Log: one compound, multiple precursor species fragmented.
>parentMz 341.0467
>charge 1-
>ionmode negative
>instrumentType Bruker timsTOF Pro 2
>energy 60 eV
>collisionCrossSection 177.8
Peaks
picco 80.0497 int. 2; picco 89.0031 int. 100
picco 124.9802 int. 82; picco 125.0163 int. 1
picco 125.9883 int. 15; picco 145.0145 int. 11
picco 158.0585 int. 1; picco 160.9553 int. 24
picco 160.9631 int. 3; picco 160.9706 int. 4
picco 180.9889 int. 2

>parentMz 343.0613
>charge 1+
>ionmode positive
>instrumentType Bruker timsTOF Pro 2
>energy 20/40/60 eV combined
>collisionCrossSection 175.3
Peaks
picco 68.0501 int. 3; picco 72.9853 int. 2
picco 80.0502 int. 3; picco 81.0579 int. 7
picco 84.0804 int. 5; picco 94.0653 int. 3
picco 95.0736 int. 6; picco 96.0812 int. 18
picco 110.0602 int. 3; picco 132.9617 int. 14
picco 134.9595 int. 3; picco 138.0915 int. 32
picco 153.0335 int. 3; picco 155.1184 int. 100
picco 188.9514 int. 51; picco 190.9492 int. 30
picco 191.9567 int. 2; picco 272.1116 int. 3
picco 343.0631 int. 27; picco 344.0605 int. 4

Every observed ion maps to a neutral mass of 342.0540 from 341.0467 as [M-H]-; 342.0540 from 343.0613 as [M+H]+.
Give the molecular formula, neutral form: C15H16Cl2N2O3. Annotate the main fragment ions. from the [M-H]- precursor, 160.9553 C6H3Cl2O-; 124.9802 C6H2ClO-; 89.0031 C6HO-. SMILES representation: Cc1noc(C)c1C(C)CNC(=O)c1c(O)cc(Cl)cc1Cl.
